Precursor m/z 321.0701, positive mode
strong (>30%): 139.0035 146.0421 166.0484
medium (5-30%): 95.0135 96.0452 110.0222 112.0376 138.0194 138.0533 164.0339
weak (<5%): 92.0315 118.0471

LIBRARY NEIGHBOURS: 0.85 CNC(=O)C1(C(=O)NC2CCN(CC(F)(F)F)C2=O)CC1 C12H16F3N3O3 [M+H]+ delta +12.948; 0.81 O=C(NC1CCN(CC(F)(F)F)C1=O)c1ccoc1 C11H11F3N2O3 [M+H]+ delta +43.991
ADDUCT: [M+H]+
FORMULA: C12H11F3N2O5
FRAGMENTS: 166.0484 C6H7F3NO+; 164.0339 C8H6NO3+; 138.0533 C5H7F3N+; 118.0471 C5H6F2N+; 112.0376 C3H5F3N+; 110.0222 C3H3F3N+; 92.0315 C3H4F2N+
RDBE: 7
NAME: 5-{[2-oxo-1-(2,2,2-trifluoroethyl)pyrrolidin-3-yl]carbamoyl}furan-2-carboxylic acid
SMILES: O=C(O)c1ccc(C(=O)NC2CCN(CC(F)(F)F)C2=O)o1
INSTRUMENT: Bruker timsTOF Pro 2
COLLISION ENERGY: 40 eV
CCS: 167.3
